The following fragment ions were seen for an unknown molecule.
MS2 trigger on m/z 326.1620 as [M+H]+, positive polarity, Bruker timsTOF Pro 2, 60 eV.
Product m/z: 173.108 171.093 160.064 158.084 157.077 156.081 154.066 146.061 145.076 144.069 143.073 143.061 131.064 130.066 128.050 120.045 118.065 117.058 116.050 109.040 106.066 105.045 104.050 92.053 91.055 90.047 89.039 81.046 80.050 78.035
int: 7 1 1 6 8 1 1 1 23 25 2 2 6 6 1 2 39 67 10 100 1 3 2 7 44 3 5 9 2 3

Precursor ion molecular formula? C17H20N5O2+
Give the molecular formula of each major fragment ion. 145.076 C9H9N2+; 144.069 C9H8N2+; 118.065 C8H8N+; 117.058 C8H7N+; 109.040 C5H5N2O+
Molecular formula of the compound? C17H19N5O2
Substructures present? amide; lactam; pyridine; imidazole
Write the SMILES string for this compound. Cn1cnc(C(=O)NC2CC(=O)N(C3CC3)C2c2cccnc2)c1
